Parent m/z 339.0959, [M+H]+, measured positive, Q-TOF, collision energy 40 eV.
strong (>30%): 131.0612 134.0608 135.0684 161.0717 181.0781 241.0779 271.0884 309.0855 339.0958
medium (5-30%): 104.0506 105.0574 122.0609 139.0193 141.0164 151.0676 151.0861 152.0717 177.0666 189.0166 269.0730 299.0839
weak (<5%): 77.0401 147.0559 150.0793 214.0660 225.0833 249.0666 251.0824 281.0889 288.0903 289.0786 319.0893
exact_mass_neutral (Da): 338.0878. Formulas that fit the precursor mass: C12H15N6O4P (-1.8 ppm), C16H13F3N2O3 (+2.4 ppm), C12H17F6O2P (+4.7 ppm), C11H20ClN4O4P (-7.2 ppm); 99 CHNOPSFCl formulas within 10 ppm. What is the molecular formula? C16H13F3N2O3. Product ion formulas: 309.0855 C15H12F3N2O2+, 139.0193 C7H4FO2+, 135.0684 C8H9NO+. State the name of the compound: 2-(difluoromethoxy)-6-fluoro-N-{5H,7H,8H-pyrano[4,3-b]pyridin-3-yl}benzamide. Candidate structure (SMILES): O=C(Nc1cnc2c(c1)COCC2)c1c(F)cccc1OC(F)F.
